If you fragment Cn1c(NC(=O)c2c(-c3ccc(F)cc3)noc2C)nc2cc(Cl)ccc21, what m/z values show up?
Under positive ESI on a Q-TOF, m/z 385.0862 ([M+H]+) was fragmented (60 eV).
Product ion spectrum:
30-100%: 134.041 [C8H5FN+]; 162.036 [C9H5FNO+]
5-30%: 95.030 [C6H4F+]; 107.030; 182.049
0-5%: 75.023 [C6H3+]; 147.080; 167.026; 208.028
CCS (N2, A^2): 186.3
